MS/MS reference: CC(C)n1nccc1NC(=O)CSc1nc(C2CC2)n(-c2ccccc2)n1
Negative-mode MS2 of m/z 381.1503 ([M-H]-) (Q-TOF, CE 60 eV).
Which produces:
82.0423 3; 106.0296 16; 107.0366 28; 108.0330 2; 109.0117 3; 117.0454 100; 149.0833 94; 200.0819 3; 200.0863 2; 216.0610 59; 265.1214 7
CCS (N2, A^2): 199.6
